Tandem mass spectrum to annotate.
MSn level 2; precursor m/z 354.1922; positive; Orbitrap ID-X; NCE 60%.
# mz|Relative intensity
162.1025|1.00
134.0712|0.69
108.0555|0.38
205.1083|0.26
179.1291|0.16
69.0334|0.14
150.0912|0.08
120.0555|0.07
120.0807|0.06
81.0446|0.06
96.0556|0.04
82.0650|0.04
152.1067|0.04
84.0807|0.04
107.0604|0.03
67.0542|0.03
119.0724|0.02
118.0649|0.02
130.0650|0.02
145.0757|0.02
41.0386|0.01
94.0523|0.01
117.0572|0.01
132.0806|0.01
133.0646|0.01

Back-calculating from [M+H]+, 354.1922 - 1.0073 yields a neutral mass of 353.1849 Da.
Within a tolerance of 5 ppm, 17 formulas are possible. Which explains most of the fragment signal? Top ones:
C19H23N5O2 -0.7 ppm, 100%
C10H25FN9O2P -1.0 ppm, 44%
C14H24ClN9 +1.7 ppm, 95%
C14H23F4N5O +3.0 ppm, 36%
C16H24FN5O3 -3.9 ppm, 100%
Tie-break: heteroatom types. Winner C19H23N5O2 (-0.7 ppm, RDBE 11); runner-up C16H24FN5O3 needs more element kinds.
With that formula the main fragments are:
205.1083 C10H13N4O+, loss of C9H11NO
179.1291 C9H15N4+, loss of C10H9NO2
162.1025 C9H12N3+, loss of C10H12N2O2
150.0912 C9H12NO+, loss of C10H12N4O
134.0712 C7H8N3+, loss of C12H16N2O2
108.0555 C5H6N3+, loss of C14H18N2O2
69.0334 C4H5O+, loss of C15H19N5O
Parts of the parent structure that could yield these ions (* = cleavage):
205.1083 *C(=O)NC1CCCN(c2cccnn2)C1
179.1291 *NC1CCCN(c2cccnn2)C1
162.1025 *C1CCCN(c2cccnn2)C1
150.0912 *C1CCOC1c1cccnc1
With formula C19H23N5O2, the structure that explains the spectrum is O=C(NC1CCCN(c2cccnn2)C1)C1CCOC1c1cccnc1.
